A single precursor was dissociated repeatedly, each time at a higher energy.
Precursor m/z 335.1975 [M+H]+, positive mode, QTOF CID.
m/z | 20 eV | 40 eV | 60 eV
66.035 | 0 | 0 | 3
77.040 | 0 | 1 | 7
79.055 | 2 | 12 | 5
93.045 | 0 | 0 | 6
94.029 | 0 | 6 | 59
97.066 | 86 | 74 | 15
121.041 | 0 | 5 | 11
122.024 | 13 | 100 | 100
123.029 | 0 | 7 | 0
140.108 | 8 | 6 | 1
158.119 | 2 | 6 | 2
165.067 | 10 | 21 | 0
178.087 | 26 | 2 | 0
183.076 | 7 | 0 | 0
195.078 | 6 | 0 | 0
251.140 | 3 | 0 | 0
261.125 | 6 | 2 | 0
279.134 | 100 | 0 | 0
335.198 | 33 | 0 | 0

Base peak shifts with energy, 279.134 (C14H19N2O4+) first, then 122.024 (C6H4NO2+) at the top of the ramp.
FORMULA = C18H26N2O4
SMILES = C1CCC2(CO1)CN(C(=O)c1cccnc1OCC(C)C)CCO2
